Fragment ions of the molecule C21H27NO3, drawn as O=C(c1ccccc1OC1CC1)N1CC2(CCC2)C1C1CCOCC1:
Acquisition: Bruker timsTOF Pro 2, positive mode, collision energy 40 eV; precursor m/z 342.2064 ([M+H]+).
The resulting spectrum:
{77.039, 0.12};{79.055, 0.10};{83.050, 0.04};{91.055, 0.21};{93.070, 0.14};{95.086, 0.04};{105.034, 0.09};{105.071, 0.48};{115.055, 0.55};{117.070, 0.20};{119.086, 0.08};{121.029, 0.35};{121.102, 0.06};{133.029, 1.00};{133.066, 0.50};{143.050, 0.17};{161.061, 0.35}
